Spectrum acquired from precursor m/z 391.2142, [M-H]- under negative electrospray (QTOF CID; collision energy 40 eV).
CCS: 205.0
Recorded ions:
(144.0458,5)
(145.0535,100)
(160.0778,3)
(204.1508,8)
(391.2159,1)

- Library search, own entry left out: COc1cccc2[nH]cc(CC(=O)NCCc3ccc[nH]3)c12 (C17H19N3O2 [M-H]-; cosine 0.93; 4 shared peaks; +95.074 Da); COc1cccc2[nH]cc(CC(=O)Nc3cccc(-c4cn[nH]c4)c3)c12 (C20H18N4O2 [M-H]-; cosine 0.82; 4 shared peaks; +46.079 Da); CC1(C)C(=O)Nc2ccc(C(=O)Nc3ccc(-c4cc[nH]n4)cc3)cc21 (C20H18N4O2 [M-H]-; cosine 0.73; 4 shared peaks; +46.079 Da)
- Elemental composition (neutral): C23H28N4O2
- Inferred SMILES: COc1cccc2[nH]cc(CC(=O)Nc3cc(C)cc(N4CCN(C)CC4)c3)c12
